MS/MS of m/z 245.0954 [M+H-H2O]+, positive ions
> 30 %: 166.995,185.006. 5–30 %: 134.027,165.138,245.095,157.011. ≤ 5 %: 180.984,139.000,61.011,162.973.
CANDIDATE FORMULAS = C10H18N2O4S (-0.2 ppm), C8H12F2N6O2 (-1.1 ppm), C10H16ClFN4O (-3.7 ppm), C7H16F2N2O6 (+4.0 ppm); 10 CHNOPSFCl formulas within 5 ppm
FORMULA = C10H18N2O4S
SMILES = O=C(O)C1CCC(NS(=O)(=O)N2CCCC2)C1
INSTRUMENT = Orbitrap ID-X
COLLISION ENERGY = NCE 20
